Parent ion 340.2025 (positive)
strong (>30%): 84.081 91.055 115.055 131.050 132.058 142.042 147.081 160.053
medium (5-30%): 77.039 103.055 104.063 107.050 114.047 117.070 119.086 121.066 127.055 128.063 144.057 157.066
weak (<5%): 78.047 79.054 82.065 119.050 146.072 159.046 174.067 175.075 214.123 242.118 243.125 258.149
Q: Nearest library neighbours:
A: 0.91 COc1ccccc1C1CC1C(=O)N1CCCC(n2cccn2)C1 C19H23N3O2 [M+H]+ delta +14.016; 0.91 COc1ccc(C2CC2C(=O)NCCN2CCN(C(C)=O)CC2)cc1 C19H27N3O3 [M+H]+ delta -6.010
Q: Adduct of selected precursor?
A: [M+H]+
Q: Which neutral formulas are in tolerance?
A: C15H28F3N3S (-1.1 ppm), C20H25N3O2 (+1.6 ppm), C14H30ClN3O4 (+8.1 ppm); 29 CHNOPSFCl formulas within 10 ppm
Q: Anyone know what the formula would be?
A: C20H25N3O2
Q: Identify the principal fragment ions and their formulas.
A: 160.053 C8H6N3O+; 132.058 C7H6N3+; 131.050 C9H7O+; 115.055 C9H7+; 91.055 C7H7+
Q: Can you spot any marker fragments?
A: 91.055 = benzyl/tropylium
Q: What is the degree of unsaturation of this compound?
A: 10
Q: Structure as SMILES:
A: c1cc(C2CC2C(=O)N2CCCC2Cn2cc(C)cn2)ccc1OC
Q: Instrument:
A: Bruker timsTOF Pro 2
Q: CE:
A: 60 eV
Q: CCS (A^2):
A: 191.8
